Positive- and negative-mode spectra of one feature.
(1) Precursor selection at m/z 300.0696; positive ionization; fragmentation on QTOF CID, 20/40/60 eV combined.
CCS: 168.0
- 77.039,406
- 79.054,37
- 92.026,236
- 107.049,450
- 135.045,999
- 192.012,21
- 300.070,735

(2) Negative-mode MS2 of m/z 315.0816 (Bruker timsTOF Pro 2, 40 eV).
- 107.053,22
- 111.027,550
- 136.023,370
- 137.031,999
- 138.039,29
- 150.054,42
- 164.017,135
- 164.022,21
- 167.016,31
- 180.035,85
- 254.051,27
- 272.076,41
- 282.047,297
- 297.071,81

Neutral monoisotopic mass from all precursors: 316.0889 from 300.0696 as [M+H-NH3]+; 316.0889 from 315.0816 as [M-H]-.
- Based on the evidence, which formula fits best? C16H16N2O3S
- Can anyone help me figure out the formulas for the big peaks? from the [M-H]- precursor, 282.047 C15H10N2O2S-; 180.035 C8H8N2OS-; 164.017 C8H6NOS-; 137.031 C7H7NS-; 136.023 C7H6NS-
- Which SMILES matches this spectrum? c1ccc(C(=O)Nc2sc3c(c2C(N)=O)CCC3)cc1OC
